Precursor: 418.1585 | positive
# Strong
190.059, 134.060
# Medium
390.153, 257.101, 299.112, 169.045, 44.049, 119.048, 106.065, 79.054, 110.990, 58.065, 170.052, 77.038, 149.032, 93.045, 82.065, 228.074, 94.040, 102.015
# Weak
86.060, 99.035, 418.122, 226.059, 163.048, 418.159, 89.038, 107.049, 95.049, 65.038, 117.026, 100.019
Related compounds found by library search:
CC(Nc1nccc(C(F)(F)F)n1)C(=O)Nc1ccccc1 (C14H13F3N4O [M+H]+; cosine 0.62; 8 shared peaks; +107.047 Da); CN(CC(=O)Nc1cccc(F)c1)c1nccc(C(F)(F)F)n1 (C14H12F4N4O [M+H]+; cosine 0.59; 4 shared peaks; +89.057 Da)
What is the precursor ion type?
[M+H]+
Determine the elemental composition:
C19H18F3N7O
Anyone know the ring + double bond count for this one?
13
Candidate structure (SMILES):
O=C(Cn1nnc2ccccc21)N1CC2CN(c3nccc(C(F)(F)F)n3)CC2C1
Which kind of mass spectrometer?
Orbitrap ID-X, MSn scans merged into one pseudo-MS2
Collision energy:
merged NCE 20/30/40/60
